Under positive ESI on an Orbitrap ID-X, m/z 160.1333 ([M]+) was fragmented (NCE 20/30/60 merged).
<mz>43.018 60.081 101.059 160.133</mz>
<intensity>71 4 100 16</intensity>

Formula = C8H18NO2+
Fragments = 101.059 C5H9O2+, 60.081 C3H10N+, 43.018 C2H3O+
Diagnostic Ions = 60.081 = protonated trimethylamine
Class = Quaternary ammonium salts
Smiles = CC(=O)OC(C)C[N+](C)(C)C
Name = CAS-62-51-1
